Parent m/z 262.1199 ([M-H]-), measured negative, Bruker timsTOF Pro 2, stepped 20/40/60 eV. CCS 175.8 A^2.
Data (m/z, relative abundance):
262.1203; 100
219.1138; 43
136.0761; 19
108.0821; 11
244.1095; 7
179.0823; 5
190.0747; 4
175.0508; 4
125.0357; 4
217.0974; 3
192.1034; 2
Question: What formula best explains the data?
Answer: C13H17N3O3
Question: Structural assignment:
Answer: CC(C)c1cc(C(=O)NC2(C(N)=O)CC2)cc(O)n1
